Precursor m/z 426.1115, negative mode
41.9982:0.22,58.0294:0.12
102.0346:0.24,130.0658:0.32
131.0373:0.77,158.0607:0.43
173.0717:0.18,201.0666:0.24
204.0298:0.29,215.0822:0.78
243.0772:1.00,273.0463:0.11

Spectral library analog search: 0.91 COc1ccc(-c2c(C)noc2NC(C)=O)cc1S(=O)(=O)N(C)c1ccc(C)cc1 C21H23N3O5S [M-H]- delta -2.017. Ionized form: [M-H]-. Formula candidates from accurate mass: C11H27FN3O9PS (-0.4 ppm), C16H27ClF5NS2 (-1.4 ppm), C20H23ClFNO6 (-2.4 ppm), C21H21N3O5S (-3.3 ppm), C17H17F4N7S (-3.4 ppm); 113 CHNOPSFCl formulas within 5 ppm. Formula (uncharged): C21H21N3O5S. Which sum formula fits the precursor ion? C21H20N3O5S-. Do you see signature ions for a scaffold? 41.9982 = cyanate. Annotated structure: COc1ccc(-c2c(C)noc2NC(C)=O)cc1S(=O)(=O)N1CCc2ccccc21. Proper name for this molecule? N-{4-[3-(2,3-DIHYDRO-1H-INDOLE-1-SULFONYL)-4-METHOXYPHENYL]-3-METHYL-1,2-OXAZOL-5-YL}ACETAMIDE. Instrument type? Orbitrap ID-X. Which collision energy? 60% (normalized).
